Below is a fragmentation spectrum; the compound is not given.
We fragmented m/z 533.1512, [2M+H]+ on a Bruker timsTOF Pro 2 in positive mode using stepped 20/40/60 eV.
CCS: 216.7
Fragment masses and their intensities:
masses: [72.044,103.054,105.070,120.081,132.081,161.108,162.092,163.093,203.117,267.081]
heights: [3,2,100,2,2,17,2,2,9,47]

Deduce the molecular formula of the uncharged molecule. C12H14N2O3S. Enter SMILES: Cc1cccc(CS(=O)(=O)Cc2noc(C)n2)c1.
